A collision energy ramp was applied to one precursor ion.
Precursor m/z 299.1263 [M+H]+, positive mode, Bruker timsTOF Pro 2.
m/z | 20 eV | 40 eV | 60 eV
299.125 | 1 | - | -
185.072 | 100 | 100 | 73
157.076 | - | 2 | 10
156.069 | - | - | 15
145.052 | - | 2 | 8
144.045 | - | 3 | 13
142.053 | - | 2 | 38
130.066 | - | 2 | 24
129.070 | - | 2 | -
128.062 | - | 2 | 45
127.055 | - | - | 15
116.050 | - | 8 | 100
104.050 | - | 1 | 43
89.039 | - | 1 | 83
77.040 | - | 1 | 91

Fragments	185.072 C11H9N2O+; 157.076 C10H9N2+; 156.069 C10H8N2+; 142.053 C9H6N2+; 77.040 C6H5+
Formula	C14H14N6O2
Smiles	COc1nc(NC(=O)c2cn(-c3ccccc3)nc2C)n[nH]1
Name	N-(5-methoxy-1H-1,2,4-triazol-3-yl)-3-methyl-1-phenyl-1H-pyrazole-4-carboxamide
